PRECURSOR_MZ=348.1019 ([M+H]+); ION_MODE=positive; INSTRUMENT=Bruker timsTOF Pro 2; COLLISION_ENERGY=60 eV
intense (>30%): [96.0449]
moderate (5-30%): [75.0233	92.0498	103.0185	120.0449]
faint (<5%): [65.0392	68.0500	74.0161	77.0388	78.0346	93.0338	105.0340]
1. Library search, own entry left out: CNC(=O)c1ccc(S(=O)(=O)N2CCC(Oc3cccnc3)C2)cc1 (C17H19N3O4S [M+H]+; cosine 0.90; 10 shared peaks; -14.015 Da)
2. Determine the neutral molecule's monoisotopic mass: 347.0940
3. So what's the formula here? C16H17N3O4S
4. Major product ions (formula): 120.0449 C7H6NO+; 103.0185 C7H3O+; 96.0449 C5H6NO+; 92.0498 C6H6N+; 75.0233 C6H3+
5. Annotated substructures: amide; sulfonamide; benzene ring; pyridine; pyrrolidine
6. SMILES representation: C1CC(Oc2cccnc2)CN1S(=O)(=O)c1cccc(C(N)=O)c1
